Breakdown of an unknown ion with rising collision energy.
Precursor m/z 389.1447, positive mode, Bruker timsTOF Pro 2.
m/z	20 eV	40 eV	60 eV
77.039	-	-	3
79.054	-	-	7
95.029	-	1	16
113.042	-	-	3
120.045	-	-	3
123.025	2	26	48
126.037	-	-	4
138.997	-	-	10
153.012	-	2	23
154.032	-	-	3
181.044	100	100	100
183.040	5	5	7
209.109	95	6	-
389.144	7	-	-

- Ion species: [M+H]+
- Predicted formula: C19H21FN4O2S
- Any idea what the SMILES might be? C(=O)(c1ccc(F)cc1)N1CCN(C(=O)Nc2nc3c(s2)CCCC3)CC1
